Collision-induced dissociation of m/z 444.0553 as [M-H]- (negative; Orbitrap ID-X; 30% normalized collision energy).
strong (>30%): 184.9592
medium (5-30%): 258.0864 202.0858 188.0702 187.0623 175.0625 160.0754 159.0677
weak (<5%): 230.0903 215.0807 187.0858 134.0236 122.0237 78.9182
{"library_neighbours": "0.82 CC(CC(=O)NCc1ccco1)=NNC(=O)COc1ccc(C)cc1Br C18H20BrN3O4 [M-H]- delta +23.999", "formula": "C20H20BrN3O4", "fragments": "258.0864 C13H12N3O3-, 188.0702 C11H10NO2-, 160.0754 C10H10NO-", "diagnostic_ions": "78.9182 = bromide", "smiles": "Cc1cc(Br)ccc1OCC(=O)NNC(=O)c1ccc(NC(=O)C2CC2)cc1", "name": "N-[4-({2-[(4-bromo-2-methylphenoxy)acetyl]hydrazino}carbonyl)phenyl]cyclopropanecarboxamide"}
